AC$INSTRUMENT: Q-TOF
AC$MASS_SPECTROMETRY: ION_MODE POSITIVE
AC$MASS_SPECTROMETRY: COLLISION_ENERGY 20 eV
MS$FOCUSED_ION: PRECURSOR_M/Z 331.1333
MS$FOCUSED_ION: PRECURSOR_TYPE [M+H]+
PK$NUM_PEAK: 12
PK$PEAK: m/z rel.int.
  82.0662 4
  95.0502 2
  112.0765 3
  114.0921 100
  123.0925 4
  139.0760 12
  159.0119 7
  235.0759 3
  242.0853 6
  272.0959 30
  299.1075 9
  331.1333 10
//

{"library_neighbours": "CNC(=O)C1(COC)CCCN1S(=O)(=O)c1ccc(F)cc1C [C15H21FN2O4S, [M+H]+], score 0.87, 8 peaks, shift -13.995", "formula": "C14H22N2O5S", "smiles": "CNC(=O)C1(COC)CCCN1S(=O)(=O)c1cc(C)oc1C"}
